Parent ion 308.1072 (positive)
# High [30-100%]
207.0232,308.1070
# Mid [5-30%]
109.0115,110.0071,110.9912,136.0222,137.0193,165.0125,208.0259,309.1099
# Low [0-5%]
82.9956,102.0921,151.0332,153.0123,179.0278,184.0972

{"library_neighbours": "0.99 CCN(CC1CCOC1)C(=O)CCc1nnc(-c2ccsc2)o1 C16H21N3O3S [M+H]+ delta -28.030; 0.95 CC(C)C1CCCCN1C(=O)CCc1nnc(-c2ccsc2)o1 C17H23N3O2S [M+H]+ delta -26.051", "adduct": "[M+H]+", "candidate_formulas": "C14H17N3O3S (+2.8 ppm), C9H21ClF2N3O2P (-9.4 ppm), C10H21Cl2F2N3O (-9.9 ppm); 47 CHNOPSFCl formulas within 10 ppm", "formula": "C14H17N3O3S", "fragments": "207.0232 C9H7N2O2S+; 165.0125 C7H5N2OS+; 137.0193 C6H5N2S+", "rdbe": "8", "smiles": "o1c(CCC(=O)N2CCOCC2C)nnc1-c1ccsc1", "name": "1-(3-methylmorpholin-4-yl)-3-[5-(thiophen-3-yl)-1,3,4-oxadiazol-2-yl]propan-1-one", "instrument": "Bruker timsTOF Pro 2", "collision_energy": "stepped 20/40/60 eV", "ccs": "172.7"}
